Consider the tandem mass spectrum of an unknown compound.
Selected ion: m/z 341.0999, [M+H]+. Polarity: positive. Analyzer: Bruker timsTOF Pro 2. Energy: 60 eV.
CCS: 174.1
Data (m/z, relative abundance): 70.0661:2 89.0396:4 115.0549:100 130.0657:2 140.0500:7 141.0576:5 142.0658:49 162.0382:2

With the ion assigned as [M+H]+, the free molecule has mass 341.0999 - 1.0073 = 340.0926.
92 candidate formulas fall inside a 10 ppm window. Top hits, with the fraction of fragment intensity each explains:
C8H9F5N10 -1.6 ppm, 100%
C16H8N10 -2.1 ppm, 100%
C15H20N2O3S2 +3.2 ppm, 100%
C16H8N10 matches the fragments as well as C15H20N2O3S2; still, the formula is C15H20N2O3S2 (+3.2 ppm, RDBE 7).
Can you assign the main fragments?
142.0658 C10H8N+, loss of C5H13NO3S2
140.0500 C10H6N+, loss of C5H15NO3S2
It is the C15H20N2O3S2 compound drawn as CSCC(C)(O)CNS(=O)(=O)c1cccc2cc(C)cnc12.
